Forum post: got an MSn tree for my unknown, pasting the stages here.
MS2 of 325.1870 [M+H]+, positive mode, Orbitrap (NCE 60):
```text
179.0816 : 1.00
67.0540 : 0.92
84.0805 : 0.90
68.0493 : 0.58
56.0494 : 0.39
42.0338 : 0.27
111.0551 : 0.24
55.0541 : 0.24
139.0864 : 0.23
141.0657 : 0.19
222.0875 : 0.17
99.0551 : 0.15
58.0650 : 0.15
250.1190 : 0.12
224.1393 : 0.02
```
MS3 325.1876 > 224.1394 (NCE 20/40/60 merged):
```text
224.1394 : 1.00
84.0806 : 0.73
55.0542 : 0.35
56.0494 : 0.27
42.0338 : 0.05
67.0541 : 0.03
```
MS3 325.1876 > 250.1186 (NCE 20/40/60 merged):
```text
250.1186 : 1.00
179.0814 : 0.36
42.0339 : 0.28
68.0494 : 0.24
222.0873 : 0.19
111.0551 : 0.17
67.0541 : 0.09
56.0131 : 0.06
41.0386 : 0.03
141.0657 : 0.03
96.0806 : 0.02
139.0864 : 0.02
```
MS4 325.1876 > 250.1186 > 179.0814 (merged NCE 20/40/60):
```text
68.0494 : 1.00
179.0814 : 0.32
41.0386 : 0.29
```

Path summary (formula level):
C15H25N4O4+ -(C4H7NO2)-> C11H18N3O2+
C15H25N4O4+ -(C3H9NO)-> C12H16N3O3+ -(C3H5NO)-> C9H11N2O2+
Formula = C15H24N4O4
Smiles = COCCNC(=O)N1CCC(N2CC(=O)N(C3CC3)C2=O)CC1
